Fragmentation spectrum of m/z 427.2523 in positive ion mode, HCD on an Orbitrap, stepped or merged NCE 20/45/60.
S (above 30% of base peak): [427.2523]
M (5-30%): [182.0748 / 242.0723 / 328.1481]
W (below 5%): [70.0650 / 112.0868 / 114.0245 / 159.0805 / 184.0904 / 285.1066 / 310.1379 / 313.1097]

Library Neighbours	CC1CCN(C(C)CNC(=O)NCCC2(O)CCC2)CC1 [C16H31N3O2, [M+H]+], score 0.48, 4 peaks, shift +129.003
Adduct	[M+H]+
Formula	C24H34N4OS
Rdbe	10
Smiles	CC1CCN(Cc2csc(N3CCN(C(=O)CCCc4ccccc4)CC3)n2)CC1
Name	1-(4-{4-[(4-METHYLPIPERIDIN-1-YL)METHYL]-1,3-THIAZOL-2-YL}PIPERAZIN-1-YL)-4-PHENYLBUTAN-1-ONE
